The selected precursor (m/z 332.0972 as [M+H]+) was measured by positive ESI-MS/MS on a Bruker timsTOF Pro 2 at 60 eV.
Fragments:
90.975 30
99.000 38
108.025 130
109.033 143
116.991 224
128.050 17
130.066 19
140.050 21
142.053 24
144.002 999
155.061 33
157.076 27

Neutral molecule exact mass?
331.0888
Elemental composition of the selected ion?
C17H16ClFN3O+
Major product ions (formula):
144.002 C6H4ClFN+; 109.033 C6H4FN+; 108.025 C6H3FN+
The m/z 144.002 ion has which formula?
C6H4ClFN+
What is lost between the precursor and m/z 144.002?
C11H12N2O
Which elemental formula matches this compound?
C17H15ClFN3O
Q: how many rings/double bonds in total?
11
Can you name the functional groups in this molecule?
tertiary amine, nitrile, benzene ring, pyridine, morpholine, aryl fluoride, aryl chloride
Which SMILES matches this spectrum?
N#Cc1cccc(C2CN(Cc3c(Cl)ccnc3F)CCO2)c1
